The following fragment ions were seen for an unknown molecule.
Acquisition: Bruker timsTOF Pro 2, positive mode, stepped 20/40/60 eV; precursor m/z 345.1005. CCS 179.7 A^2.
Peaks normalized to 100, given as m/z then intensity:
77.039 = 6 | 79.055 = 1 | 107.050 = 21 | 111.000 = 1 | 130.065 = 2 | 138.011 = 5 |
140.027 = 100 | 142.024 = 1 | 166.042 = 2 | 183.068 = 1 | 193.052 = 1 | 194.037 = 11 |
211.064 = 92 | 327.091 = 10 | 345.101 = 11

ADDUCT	[M+H]+
FORMULA	C18H17ClN2O3
SMILES	O=C(Cc1cccc(O)c1)NC1CCN(c2ccccc2Cl)C1=O
